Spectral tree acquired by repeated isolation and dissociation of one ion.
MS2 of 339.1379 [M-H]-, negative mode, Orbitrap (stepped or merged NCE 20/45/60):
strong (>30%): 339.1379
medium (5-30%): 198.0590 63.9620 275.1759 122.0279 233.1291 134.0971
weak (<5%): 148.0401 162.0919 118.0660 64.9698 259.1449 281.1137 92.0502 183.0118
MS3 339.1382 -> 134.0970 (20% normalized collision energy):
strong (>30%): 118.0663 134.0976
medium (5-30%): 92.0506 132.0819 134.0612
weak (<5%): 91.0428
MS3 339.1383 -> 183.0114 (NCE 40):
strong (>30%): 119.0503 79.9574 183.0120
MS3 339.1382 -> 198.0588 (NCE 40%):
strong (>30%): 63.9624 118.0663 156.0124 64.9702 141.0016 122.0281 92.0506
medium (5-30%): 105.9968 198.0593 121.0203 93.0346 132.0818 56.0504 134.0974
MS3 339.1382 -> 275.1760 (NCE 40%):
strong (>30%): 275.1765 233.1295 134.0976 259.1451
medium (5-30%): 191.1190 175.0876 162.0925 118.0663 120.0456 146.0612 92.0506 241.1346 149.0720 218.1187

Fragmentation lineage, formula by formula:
C16H23N2O4S- -(C7H11NO4S)-> C9H12N-
C16H23N2O4S- -(C7H11NO2)-> C9H12NO2S-
FORMULA	C16H24N2O4S
SMILES	CC(C)NS(=O)(=O)c1ccc(C(=O)N2CCC(C)C(O)C2)cc1
